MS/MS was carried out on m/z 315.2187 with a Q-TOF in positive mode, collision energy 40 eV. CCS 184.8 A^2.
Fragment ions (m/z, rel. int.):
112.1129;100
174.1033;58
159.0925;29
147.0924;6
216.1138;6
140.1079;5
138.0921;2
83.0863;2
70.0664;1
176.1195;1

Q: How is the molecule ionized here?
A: [M+H]+
Q: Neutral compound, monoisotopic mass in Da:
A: 314.2107
Q: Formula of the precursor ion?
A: C18H27N4O+
Q: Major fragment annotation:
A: 216.1138 C12H14N3O+, 174.1033 C10H12N3+, 159.0925 C10H11N2+, 147.0924 C9H11N2+, 112.1129 C7H14N+
Q: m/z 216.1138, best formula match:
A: C12H14N3O+
Q: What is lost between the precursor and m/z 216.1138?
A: C6H13N
Q: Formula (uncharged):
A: C18H26N4O
Q: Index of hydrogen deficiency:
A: 8
Q: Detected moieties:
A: amide, tertiary amine, benzene ring, pyrrolidine, imidazole
Q: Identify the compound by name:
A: N-[(1,5-dimethyl-1H-1,3-benzodiazol-2-yl)methyl]-2-(3,3-dimethylpyrrolidin-1-yl)acetamide
Q: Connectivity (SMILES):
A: Cc1ccc2c(c1)nc(CNC(=O)CN1CCC(C)(C)C1)n2C
